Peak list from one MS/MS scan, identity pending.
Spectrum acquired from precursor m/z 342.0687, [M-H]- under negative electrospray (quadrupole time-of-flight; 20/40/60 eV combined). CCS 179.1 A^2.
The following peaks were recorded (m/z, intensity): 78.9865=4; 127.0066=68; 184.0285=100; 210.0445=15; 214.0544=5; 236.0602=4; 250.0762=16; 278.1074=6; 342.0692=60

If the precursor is [M-H]-, then M = 342.0687 + 1.0073 = 343.0760 Da.
Neutral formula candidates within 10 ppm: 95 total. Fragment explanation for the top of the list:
C11H21NO7S2 +0.1 ppm, 100%
C9H15F2N5O5S -0.6 ppm, 100%
C14H18ClN3O3S +0.7 ppm, 100%
C13H18N3O4PS +1.2 ppm, 100%
C12H17N5O3S2 -3.8 ppm, 100%
Fragment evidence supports C14H18ClN3O3S and C11H21NO7S2 equally; accepted formula C14H18ClN3O3S at +0.7 ppm with RDBE 7.
So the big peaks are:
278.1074 C14H17ClN3O-, loss of sulfur dioxide (O2S)
250.0762 C12H13ClN3O-, loss of C2H4O2S
236.0602 C11H11ClN3O-, loss of C3H6O2S
214.0544 C9H12NO3S-, loss of C5H5ClN2
210.0445 C9H9ClN3O-, loss of C5H8O2S
184.0285 C7H7ClN3O-, loss of C7H10O2S
127.0066 C5H4ClN2-, loss of C9H13NO3S
78.9865 CH3O2S-, loss of C13H14ClN3O
Bond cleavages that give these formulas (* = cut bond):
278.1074 *CCN(CC(=O)Nc1ccc(Cl)cn1)C(C*)C1CC1
236.0602 *C(C1CC1)N(*)CC(=O)Nc1ccc(Cl)cn1
214.0544 *C(=O)CN1CCS(=O)(=O)CC1C1CC1
210.0445 *CCN(*)CC(=O)Nc1ccc(Cl)cn1
Note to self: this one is O=C(CN1CCS(=O)(=O)CC1C1CC1)Nc1ccc(Cl)cn1, C14H18ClN3O3S.
